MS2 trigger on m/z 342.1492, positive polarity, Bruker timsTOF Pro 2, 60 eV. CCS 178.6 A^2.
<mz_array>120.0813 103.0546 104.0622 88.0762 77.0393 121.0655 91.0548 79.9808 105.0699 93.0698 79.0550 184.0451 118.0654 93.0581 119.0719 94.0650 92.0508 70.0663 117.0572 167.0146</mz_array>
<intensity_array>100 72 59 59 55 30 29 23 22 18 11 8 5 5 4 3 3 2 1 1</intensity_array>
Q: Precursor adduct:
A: [M+H]+
Q: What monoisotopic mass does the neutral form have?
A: 341.1409
Q: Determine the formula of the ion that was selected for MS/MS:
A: C15H24N3O4S+
Q: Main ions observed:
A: 104.0622 C8H8+, 103.0546 C8H7+, 88.0762 C4H10NO+
Q: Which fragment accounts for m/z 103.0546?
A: C8H7+
Q: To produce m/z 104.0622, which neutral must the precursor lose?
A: C7H16N3O4S
Q: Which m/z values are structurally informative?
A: 91.0548 = benzyl/tropylium; 77.0393 = phenyl
Q: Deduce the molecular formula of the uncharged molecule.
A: C15H23N3O4S
Q: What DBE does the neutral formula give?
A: 6
Q: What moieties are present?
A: amide, tertiary amine, sulfonamide, benzene ring, morpholine
Q: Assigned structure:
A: CC(c1ccc(S(N)(=O)=O)cc1)N(C)CC(=O)N1CCOCC1
